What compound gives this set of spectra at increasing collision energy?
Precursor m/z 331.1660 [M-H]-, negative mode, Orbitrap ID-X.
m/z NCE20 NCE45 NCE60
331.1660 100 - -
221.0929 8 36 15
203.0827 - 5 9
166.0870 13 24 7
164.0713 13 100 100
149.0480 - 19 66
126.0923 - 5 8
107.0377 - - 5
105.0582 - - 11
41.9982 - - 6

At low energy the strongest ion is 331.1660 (C18H23N2O4-), but at high energy 164.0713 (C9H10NO2-) outgrows it.
Give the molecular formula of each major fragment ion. 221.0929 C11H13N2O3-, 166.0870 C9H12NO2-, 164.0713 C9H10NO2-, 149.0480 C8H7NO2-, 105.0582 C7H7N-. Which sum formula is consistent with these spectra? C18H24N2O4. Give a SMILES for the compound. COC(=O)c1ccc(NC(=O)CNC(=O)C2CCCCC2)c(C)c1.
